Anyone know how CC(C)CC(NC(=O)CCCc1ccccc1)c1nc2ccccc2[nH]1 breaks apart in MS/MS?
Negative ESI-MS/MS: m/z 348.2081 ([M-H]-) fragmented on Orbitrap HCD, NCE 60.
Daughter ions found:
[41.998,12] CNO-
[58.029,40] C2H4NO-
[117.045,62] C7H5N2-
[130.053,3] C8H6N2-
[143.060,12] C9H7N2-
[144.056,6] C8H6N3-
[185.107,20] C12H13N2-
[202.133,100] C12H16N3-
